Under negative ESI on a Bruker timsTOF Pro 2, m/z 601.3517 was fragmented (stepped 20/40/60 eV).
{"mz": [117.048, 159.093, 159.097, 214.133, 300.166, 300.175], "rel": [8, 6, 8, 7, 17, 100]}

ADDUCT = [2M-H]-
NEUTRAL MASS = 301.1790
FORMULA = C17H23N3O2
SMILES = CCCn1c(CN2CCCC2CC(=O)O)nc2ccccc21
